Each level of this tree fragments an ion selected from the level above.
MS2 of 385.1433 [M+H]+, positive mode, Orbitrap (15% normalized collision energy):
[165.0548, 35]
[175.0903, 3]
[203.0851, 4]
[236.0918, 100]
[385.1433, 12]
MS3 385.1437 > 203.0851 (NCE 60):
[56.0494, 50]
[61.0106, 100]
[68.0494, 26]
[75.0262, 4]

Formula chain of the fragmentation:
C17H25N2O6S+ -(C9H10O4)-> C8H15N2O2S+
Question: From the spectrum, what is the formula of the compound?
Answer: C17H24N2O6S
Question: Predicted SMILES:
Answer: COc1ccc(C(=O)NCCC(=O)NC(CCSC)C(=O)O)cc1OC
